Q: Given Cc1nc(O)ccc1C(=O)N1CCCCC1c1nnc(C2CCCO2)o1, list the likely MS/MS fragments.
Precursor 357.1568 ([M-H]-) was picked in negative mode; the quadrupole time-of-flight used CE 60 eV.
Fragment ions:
strong (>30%): 107.0375 217.0996 [C12H13N2O2-] 203.0823 [C11H11N2O2-] 201.0673 [C11H9N2O2-]
medium (5-30%): 135.0324 161.0348 [C8H5N2O2-] 173.0348 [C9H5N2O2-] 133.0392 [C7H5N2O-] 108.0455 [C6H6NO-] 215.0840 [C12H11N2O2-]
weak (<5%): 175.0873 [C10H11N2O-] 162.0441 [C8H6N2O2-] 177.1017 [C10H13N2O-] 199.0496 190.0827 200.0848 [C11H10N3O-] 175.0821 218.0977 114.0547 84.0448 [C4H6NO-]
CCS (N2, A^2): 185.1
